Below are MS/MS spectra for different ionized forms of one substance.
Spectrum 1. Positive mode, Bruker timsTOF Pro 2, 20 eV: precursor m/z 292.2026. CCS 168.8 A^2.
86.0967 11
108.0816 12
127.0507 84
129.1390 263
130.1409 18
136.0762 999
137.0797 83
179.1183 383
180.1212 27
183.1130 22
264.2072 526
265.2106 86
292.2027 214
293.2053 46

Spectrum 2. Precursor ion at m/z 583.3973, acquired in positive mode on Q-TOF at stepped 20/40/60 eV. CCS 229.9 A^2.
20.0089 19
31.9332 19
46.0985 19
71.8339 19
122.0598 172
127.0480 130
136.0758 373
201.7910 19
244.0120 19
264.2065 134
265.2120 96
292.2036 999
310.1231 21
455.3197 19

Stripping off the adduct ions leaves 291.1953 from 292.2026 as [M+H]+, 291.1950 from 583.3973 as [2M+H]+.
{"formula": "C16H25N3O2", "fragments": "from the [2M+H]+ precursor, 292.2036 C16H26N3O2+, 264.2065 C15H26N3O+, 136.0758 C8H10NO+, 122.0598 C7H8NO+", "smiles": "CC(C)CC1C(=O)NCCN1C(=O)c1cc[nH]c1C(C)C"}
